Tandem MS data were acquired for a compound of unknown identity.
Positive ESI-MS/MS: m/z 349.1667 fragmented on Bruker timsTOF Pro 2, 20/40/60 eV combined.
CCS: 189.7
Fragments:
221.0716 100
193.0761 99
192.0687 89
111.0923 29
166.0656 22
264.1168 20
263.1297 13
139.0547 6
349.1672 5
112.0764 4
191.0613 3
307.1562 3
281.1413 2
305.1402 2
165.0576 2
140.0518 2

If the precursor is [M+H]+, then M = 349.1667 - 1.0073 = 348.1594 Da.
At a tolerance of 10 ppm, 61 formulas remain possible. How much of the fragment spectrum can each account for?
C20H20N4O2 +2.3 ppm, 99%
C12H21F5N4O2 +2.7 ppm, 87%
C12H24N6O4S +4.2 ppm, 87%
C13H17FN10O +6.7 ppm, 94%
Formula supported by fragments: C20H20N4O2, +2.3 ppm, RDBE 13.
With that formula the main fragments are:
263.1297 C16H15N4+, loss of C4H6O2
221.0716 C14H9N2O+, loss of C6H12N2O
193.0761 C13H9N2+, loss of C7H12N2O2
192.0687 C13H8N2+, loss of C7H13N2O2
191.0613 C13H7N2+, loss of C7H14N2O2
166.0656 C12H8N+, loss of C8H13N3O2
112.0764 C6H10NO+, loss of C14H11N3O
111.0923 C6H11N2+, loss of C14H10N2O2
It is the C20H20N4O2 compound drawn as CC1CC(=O)NCCN1C(=O)c1cccc(Nc2ccc(C#N)cc2)c1.
Note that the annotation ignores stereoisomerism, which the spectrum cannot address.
